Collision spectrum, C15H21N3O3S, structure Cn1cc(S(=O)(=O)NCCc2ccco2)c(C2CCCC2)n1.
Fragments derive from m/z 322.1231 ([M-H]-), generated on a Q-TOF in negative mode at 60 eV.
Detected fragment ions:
major [> 30 %] at m/z 77.966 [NO2S-] 117.984.
moderate [5–30 %] at m/z 79.982 [H2NO2S-] 81.035 [C5H5O-] 85.042 133.007 149.108 [C9H13N2-] 228.080 [C9H14N3O2S-].
minor [≤ 5 %] at m/z 63.963 [O2S-] 64.970 [HO2S-] 78.974 [HNO2S-] 91.981 [CH2NO2S-] 133.079 212.047 213.070 [C9H13N2O2S-].
